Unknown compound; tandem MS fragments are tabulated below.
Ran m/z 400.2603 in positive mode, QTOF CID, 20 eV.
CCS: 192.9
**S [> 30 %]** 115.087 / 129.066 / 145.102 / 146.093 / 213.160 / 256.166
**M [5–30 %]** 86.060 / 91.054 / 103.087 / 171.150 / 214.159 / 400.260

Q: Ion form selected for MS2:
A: [M+H]+
Q: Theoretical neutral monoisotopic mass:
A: 399.2522
Q: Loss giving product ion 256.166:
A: C11H12
Q: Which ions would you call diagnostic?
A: 91.054 = benzyl/tropylium
Q: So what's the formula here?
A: C23H33N3O3
Q: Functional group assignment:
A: amide; urea; benzene ring
Q: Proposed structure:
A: c1(C(NC(=O)N2CCN(C(C)=O)C3(CCOCC3)CC2)C2CCC2)ccccc1
Q: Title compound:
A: 7-acetyl-N-[cyclobutyl(phenyl)methyl]-3-oxa-7,10-diazaspiro[5.6]dodecane-10-carboxamide
